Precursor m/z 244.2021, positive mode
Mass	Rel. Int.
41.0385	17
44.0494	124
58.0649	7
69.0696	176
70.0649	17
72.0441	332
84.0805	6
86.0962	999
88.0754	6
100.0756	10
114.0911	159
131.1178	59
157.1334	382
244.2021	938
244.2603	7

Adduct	[M+H]+
Formula	C12H25N3O2
Fragments	157.1334 C8H17N2O+, 131.1178 C6H15N2O+, 114.0911 C6H12NO+, 86.0962 C5H12N+, 72.0441 C3H6NO+, 69.0696 C5H9+, 44.0494 C2H6N+
Diagnostic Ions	86.0962 = leucine/isoleucine immonium
Smiles	CCC(C)C(N)C(=O)NCCN1CCOCC1
Instrument	Orbitrap ID-X
Collision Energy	NCE 20/30/60 merged
